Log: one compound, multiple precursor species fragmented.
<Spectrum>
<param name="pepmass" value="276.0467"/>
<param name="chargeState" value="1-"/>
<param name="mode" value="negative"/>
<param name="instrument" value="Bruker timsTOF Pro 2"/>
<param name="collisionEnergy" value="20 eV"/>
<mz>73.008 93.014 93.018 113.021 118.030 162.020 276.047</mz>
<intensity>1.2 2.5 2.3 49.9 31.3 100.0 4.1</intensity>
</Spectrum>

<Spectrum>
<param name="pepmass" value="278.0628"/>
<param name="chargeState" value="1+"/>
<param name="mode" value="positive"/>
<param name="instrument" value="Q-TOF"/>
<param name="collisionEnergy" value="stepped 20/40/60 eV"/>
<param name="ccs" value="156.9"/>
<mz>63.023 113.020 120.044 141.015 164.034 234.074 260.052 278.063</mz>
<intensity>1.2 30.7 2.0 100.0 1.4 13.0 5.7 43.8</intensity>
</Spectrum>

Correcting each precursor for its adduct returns 277.0540 from 276.0467 as [M-H]-, 277.0555 from 278.0628 as [M+H]+.
{"formula": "C14H9F2NO3", "fragments": "from the [M-H]- precursor, 162.020 C8H4NO3-, 118.030 C7H4NO-, 113.021 C6H3F2-", "name": "4-(2,6-difluorobenzamido)benzoic acid", "smiles": "O=C(O)c1ccc(NC(=O)c2c(F)cccc2F)cc1"}
